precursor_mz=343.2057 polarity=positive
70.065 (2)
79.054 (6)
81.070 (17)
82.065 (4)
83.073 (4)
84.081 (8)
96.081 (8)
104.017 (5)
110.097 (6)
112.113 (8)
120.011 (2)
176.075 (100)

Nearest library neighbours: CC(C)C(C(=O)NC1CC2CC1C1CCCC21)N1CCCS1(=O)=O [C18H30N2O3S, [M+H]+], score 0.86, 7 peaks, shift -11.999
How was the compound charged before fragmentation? [M+H]+
Possible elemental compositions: C17H28ClFN4 (-0.7 ppm), C17H30N2O3S (+2.1 ppm), C17H33ClF2S (+7.2 ppm), C12H28F2N6OS (-8.5 ppm), C14H32Cl2N4O (+9.1 ppm); 38 CHNOPSFCl formulas within 10 ppm
What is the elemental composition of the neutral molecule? C17H30N2O3S
Molecular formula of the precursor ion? C17H31N2O3S+
What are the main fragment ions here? 176.075 C7H14NO2S+; 112.113 C7H14N+; 81.070 C6H9+
Loss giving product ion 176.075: C10H17NO
Annotated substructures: amide, sulfone, tertiary amine
Output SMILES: CC(NC(=O)CN1CCS(=O)(=O)C(C)(C)C1)C1CC2CCC1C2
Which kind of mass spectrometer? Bruker timsTOF Pro 2
Collision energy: 60 eV
Collision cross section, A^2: 190.1
